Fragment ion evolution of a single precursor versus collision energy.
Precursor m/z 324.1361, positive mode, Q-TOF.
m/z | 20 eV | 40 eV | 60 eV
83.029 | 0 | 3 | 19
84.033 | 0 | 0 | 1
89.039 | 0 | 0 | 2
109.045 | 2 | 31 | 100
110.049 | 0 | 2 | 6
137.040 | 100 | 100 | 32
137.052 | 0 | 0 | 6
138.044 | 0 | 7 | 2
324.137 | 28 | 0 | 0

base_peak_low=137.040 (C8H6FO+); base_peak_high=109.045 (C7H6F+)
- Precursor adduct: [M+H]+
- Determine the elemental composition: C15H18FN3O4
- Structure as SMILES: C(N)(=O)C(=O)NC1CN(C(=O)c2ccc(F)c(C)c2)CC1OC
